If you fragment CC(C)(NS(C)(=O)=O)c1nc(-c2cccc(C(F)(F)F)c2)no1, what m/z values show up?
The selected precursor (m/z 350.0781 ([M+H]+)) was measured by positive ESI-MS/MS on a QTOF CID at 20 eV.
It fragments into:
LARGE: [255.075 [C12H10F3N2O+] 136.043 [C4H10NO2S+]]
MEDIUM: [350.079 [C13H15F3N3O3S+] 215.044 187.049 [C8H6F3N2+]]
SMALL: [96.012 [CH6NO2S+]]
CCS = 174.1
